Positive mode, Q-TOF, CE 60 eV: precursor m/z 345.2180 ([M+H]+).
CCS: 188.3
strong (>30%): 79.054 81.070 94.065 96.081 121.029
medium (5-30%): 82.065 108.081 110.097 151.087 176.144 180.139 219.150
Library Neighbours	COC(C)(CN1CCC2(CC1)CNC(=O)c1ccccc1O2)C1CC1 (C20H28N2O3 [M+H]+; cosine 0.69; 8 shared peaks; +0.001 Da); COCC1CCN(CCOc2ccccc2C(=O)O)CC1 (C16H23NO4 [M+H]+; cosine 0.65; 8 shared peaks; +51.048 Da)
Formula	C20H28N2O3
Groups	lactam; methoxy; tertiary amine; benzene ring; piperidine
Smiles	COC1(CN2CCC3(CC2)CNC(=O)c2ccccc2O3)CCCC1
